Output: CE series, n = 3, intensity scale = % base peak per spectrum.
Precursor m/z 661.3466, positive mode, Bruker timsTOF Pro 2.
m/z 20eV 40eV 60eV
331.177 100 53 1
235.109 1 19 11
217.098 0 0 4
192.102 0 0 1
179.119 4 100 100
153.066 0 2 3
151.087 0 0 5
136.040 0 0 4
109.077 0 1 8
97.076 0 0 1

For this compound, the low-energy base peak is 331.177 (C17H23N4O3+) and the high-energy base peak is 179.119 (C10H15N2O+).
adduct: [2M+H]+
formula: C17H22N4O3
smiles: CCn1cc(C2OCCCC2NC(=O)c2ccn(C)c(=O)c2)cn1
